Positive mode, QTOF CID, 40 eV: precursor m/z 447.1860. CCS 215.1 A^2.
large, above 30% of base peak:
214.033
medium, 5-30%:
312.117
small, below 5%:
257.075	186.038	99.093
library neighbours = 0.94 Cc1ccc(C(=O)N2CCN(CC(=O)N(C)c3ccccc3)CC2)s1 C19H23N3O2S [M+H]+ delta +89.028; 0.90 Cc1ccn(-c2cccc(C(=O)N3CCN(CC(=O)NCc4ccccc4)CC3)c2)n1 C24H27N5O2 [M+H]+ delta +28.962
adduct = [M+H]+
neutral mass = 446.1776
formula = C25H26N4O2S
precursor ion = C25H27N4O2S+
fragments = 312.117 C17H18N3OS+, 214.033 C12H8NOS+, 186.038 C11H8NS+
groups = amide; tertiary amine; benzene ring; pyridine; piperazine
name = N-benzyl-2-{4-[2-(phenylsulfanyl)pyridine-3-carbonyl]piperazin-1-yl}acetamide
smiles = O=C(CN1CCN(C(=O)c2cccnc2Sc2ccccc2)CC1)NCc1ccccc1
